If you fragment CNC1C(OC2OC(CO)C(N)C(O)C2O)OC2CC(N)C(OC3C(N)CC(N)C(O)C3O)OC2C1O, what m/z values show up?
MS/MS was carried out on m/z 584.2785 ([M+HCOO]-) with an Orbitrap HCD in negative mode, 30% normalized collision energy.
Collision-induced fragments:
No.	m/z	Intensity	annotation
1	44.998	65	CHO2-
2	59.014	11	C2H3O2-
3	82.030	12	C4H4NO-
4	88.040	15	C3H6NO2-
5	100.040	41	C4H6NO2-
6	118.050	56	C4H8NO3-
7	142.051	43	C6H8NO3-
8	160.061	84	C6H10NO4-
9	178.072	99	C6H12NO5-
10	197.092	58	C9H13N2O3-
11	215.103	100	C9H15N2O4-
12	538.271	70	C21H40N5O11-
